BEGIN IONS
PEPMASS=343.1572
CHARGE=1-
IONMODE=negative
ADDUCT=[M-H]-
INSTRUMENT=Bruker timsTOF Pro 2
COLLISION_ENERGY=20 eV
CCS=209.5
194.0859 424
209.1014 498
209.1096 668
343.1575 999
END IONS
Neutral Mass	344.1649
Formula	C18H21FN4O2
Groups	methoxy; aniline nitrogen; urea; benzene ring; pyridine; piperazine; aryl fluoride
Name	4-(4-fluoro-2-methoxyphenyl)-N-(2-methylpyridin-4-yl)piperazine-1-carboxamide
Smiles	COc1cc(F)ccc1N1CCN(C(=O)Nc2ccnc(C)c2)CC1
